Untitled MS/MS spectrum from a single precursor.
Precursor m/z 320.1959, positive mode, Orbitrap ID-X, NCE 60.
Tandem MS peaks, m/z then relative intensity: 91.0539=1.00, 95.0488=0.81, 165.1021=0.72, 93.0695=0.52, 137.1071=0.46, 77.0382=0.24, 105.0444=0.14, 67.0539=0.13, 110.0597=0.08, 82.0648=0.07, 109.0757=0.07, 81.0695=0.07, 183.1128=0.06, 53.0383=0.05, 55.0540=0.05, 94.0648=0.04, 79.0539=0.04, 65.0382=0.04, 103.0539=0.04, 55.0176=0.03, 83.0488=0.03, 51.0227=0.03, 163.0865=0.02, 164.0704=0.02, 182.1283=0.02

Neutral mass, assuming [M+H]+: 320.1959 - 1.0073 = 319.1886 Da.
Within 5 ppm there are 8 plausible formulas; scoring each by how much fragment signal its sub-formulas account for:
C11H26N7O2P +0.2 ppm, 95%
C10H22FN9O2 +1.8 ppm, 95%
C15H27F2N3S -2.4 ppm, 59%
C17H25N3O3 -3.0 ppm, 100%
C15H24F3N3O +4.6 ppm, 94%
Of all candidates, C17H25N3O3 explains the product ions best (-3.0 ppm, RDBE 7).
Fragment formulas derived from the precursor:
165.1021 C9H13N2O+, loss of C8H13NO2
137.1071 C8H13N2+, loss of C9H13NO3
95.0488 C6H7O+, loss of C11H19N3O2
93.0695 C7H9+, loss of C10H17N3O3
91.0539 C7H7+, loss of C10H19N3O3
Fragment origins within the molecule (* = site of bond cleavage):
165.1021 *Cc1c(CC)c(CC)n[nH]c1=O
Annotation: CCc1n[nH]c(=O)c(CNC(=O)C2CC23CCOCC3)c1CC, C17H25N3O3
